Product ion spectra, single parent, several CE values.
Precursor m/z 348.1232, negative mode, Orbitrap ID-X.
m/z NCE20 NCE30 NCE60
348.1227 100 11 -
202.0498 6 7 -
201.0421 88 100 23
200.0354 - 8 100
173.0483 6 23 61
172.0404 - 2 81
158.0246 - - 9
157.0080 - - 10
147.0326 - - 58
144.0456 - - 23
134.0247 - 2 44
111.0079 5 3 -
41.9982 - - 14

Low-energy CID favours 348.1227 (C21H18NO4-), whereas high-energy CID favours 200.0354 (C11H6NO3-).
{"adduct": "[M-H]-", "fragments": "201.0421 C11H7NO3-; 200.0354 C11H6NO3-; 173.0483 C10H7NO2-; 172.0404 C10H6NO2-; 144.0456 C9H6NO-; 134.0247 C7H4NO2-; 41.9982 CNO-", "formula": "C21H19NO4", "smiles": "Cc1ccc(C(=O)C(C)Oc2cccc(NC(=O)c3ccco3)c2)cc1", "name": "N-{3-[1-methyl-2-(4-methylphenyl)-2-oxoethoxy]phenyl}-2-furamide"}
